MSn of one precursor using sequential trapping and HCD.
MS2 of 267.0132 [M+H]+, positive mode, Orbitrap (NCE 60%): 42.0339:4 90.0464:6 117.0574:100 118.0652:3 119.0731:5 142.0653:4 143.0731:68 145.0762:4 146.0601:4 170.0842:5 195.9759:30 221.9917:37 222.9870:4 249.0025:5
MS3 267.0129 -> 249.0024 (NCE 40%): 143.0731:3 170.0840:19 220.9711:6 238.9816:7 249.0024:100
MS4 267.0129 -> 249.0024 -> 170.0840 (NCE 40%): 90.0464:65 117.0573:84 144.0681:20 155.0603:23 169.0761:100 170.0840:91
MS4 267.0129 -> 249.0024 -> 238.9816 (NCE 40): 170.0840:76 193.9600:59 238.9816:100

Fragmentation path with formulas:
C11H12BrN2O+ -(H2O)-> C11H10BrN2+ -(Br)-> C11H10N2+
Question: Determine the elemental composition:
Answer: C11H11BrN2O
Question: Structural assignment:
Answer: CC1=NC(C)C(=O)Nc2cc(Br)ccc21
